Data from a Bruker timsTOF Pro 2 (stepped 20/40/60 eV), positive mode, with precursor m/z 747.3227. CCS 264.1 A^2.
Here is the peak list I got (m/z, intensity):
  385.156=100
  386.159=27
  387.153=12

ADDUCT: [2M+Na]+
FORMULA: C19H26N2O3S
FRAGMENTS: 385.156 C19H26N2NaO3S+
